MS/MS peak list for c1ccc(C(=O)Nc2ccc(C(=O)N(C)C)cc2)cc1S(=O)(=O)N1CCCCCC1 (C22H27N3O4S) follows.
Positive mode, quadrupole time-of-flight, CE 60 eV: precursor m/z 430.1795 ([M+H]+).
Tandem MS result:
[72.046,8%] [C3H6NO+] | [77.040,12%] [C6H5+] | [84.082,4%] [C5H10N+] | [93.035,11%] | [98.098,25%] [C6H12N+] | [104.027,8%] | [105.035,100%] [C7H5O+] | [120.021,8%] | [121.030,78%] | [162.127,5%] | [168.996,55%] [C7H5O3S+] | [189.115,6%] | [190.124,44%] | [195.068,8%] | [198.056,30%] | [218.117,5%] | [223.063,11%] [C14H9NO2+] | [224.072,21%] [C14H10NO2+] | [241.098,8%] | [266.085,18%] [C13H16NO3S+]
